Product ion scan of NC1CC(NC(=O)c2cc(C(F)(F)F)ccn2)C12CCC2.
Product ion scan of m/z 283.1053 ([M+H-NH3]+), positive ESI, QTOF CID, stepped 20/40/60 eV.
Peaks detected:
intense (over 30%)	93.0708 146.0222 265.0947
moderate (5 to 30%)	77.0390 91.0554 126.0161 174.0178 283.1067
CCS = 158.4
